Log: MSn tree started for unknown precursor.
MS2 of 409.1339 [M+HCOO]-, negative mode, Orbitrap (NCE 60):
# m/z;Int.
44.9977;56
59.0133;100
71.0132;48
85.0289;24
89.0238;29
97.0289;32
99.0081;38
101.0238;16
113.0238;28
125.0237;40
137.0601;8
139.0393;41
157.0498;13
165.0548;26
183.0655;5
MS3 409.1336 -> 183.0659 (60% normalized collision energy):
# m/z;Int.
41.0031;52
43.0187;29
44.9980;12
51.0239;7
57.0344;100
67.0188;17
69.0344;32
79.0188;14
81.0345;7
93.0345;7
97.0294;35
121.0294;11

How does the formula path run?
C16H25O12- -(C7H14O8)-> C9H11O4-
1. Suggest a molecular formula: C15H24O10
2. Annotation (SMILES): CC1(O)CC(O)C2(O)C=COC(OC3OC(CO)C(O)C(O)C3O)C12
3. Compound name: Harpagide
4. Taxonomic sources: Scrophularia ningpoensis, Harpagophytum procumbens, Ajuga reptans, among others
